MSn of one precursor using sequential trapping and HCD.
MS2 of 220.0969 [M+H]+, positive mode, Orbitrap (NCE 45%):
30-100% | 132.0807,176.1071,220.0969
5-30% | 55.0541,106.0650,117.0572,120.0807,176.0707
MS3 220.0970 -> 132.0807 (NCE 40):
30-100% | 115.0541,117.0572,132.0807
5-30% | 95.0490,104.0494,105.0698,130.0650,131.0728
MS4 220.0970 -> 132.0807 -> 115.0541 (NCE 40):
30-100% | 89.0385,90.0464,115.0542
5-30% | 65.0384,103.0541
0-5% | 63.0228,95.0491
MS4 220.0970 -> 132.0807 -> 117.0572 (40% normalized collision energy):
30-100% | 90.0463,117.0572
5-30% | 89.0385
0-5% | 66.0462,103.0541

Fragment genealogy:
C12H14NO3+ -(C3H4O3)-> C9H10N+ -(H3N)-> C9H7+
C12H14NO3+ -(C3H4O3)-> C9H10N+ -(CH3)-> C8H7N+
Q: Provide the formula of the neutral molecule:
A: C12H13NO3
Q: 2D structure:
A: O=C(O)c1ccc(N2CCCCC2=O)cc1
